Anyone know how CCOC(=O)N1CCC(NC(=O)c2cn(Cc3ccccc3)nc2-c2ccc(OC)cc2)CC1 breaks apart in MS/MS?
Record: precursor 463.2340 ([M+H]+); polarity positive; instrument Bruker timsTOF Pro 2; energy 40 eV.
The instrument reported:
91.0548 / 0.42; 291.1138 / 1.00
CCS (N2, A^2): 213.9
